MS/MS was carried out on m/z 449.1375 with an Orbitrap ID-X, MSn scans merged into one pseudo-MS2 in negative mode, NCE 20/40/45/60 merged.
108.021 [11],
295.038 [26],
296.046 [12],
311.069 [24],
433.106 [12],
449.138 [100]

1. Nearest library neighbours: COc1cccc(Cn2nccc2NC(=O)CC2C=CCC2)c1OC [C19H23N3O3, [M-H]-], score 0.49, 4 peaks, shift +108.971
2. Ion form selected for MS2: [M-H]-
3. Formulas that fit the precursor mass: C23H23N4O4P (-2.0 ppm), C24H23ClN4O3 (-2.4 ppm), C24H22N2O7 (+4.6 ppm); 139 CHNOPSFCl formulas within 5 ppm
4. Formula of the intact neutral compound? C24H23ClN4O3
5. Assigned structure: c12cc(N(C)C)ccc1nc(-c1cc(NC(=O)c3cc(OC)cc(OC)c3)ccc1Cl)[nH]2
6. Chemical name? HhAntag
